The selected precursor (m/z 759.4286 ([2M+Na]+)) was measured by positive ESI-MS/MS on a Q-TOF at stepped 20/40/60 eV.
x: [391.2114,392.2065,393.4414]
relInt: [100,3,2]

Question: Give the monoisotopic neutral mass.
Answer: 368.2212
Question: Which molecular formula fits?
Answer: C21H28N4O2
Question: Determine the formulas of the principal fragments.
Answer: 391.2114 C21H28N4NaO2+
Question: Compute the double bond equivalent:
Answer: 10
